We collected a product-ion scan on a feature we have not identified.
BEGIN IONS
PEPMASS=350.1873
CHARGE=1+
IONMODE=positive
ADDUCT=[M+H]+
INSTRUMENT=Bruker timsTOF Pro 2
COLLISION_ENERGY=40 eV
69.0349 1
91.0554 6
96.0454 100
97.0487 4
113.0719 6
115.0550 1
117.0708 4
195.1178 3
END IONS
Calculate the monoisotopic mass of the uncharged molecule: 349.1790. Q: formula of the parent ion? C21H24N3O2+. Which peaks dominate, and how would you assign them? 117.0708 C9H9+; 113.0719 C5H9N2O+; 96.0454 C5H6NO+; 91.0554 C7H7+. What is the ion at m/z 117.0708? C9H9+. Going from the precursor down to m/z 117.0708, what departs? C12H15N3O2. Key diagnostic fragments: 91.0554 = benzyl/tropylium. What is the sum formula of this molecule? C21H23N3O2. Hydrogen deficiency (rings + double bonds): 12. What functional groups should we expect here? urea, benzene ring. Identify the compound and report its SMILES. Cc1ocnc1CNC(=O)NC(C)C(c1ccccc1)c1ccccc1.
